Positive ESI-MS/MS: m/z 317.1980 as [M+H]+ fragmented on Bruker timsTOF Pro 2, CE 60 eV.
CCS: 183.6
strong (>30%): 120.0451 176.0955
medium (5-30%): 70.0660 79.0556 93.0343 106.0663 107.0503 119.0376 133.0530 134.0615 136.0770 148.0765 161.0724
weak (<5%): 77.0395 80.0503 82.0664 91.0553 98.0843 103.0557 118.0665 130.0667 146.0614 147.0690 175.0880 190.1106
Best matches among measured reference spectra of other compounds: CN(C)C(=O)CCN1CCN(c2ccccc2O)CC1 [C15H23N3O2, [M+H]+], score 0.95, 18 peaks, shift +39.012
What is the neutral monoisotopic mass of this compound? 316.1899
Which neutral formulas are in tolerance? C14H25FN4O3 (-1.1 ppm), C17H24N4O2 (+2.5 ppm), C10H21FN10O (+7.4 ppm), C12H22F2N8 (-8.9 ppm); 18 CHNOPSFCl formulas within 10 ppm
Chemical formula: C17H24N4O2
Fragment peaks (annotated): 176.0955 C10H12N2O+, 161.0724 C9H9N2O+, 148.0765 C9H10NO+, 134.0615 C8H8NO+, 120.0451 C7H6NO+, 106.0663 C7H8N+, 93.0343 C6H5O+, 70.0660 C4H8N+
What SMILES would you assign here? CC(C)(C)c1nc(CN2CCN(c3ccccc3O)CC2)no1
